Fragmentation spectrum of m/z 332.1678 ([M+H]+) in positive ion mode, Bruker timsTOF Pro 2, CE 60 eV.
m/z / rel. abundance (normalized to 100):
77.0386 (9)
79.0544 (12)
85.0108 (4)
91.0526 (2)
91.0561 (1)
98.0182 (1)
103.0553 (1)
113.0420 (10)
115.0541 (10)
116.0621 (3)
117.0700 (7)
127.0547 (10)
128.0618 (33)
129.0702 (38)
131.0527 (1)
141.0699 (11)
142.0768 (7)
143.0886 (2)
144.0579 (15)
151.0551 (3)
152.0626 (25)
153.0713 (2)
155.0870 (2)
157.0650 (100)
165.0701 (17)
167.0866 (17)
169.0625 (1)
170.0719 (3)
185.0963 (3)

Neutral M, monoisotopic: 331.1606. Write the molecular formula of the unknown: C19H25NO2S. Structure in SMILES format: C1CC(O)(CNC(=O)C2CC23CCCc2ccccc23)CCS1.
